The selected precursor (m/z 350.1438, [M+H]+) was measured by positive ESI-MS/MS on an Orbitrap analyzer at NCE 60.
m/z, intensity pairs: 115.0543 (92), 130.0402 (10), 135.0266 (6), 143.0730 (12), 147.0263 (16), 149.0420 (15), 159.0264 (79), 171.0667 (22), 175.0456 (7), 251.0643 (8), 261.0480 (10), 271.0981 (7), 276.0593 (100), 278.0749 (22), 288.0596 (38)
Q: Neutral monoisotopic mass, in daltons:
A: 349.1361
Q: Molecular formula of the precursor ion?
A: C19H20N5S+
Q: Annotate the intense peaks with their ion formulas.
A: 288.0596 C17H10N3S+, 171.0667 C9H7N4+, 159.0264 C10H7S+, 149.0420 C9H9S+, 147.0263 C9H7S+
Q: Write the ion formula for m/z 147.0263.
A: C9H7S+
Q: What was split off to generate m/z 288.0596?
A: C2H10N2
Q: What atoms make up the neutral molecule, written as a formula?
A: C19H19N5S
Q: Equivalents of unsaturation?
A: 13
Q: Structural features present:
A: tertiary amine; aniline nitrogen; benzene ring; pyridine; thiophene; pyrimidine
Q: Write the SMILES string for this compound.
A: CN(C)C(CNc1ncnc2cnccc12)c1csc2ccccc12
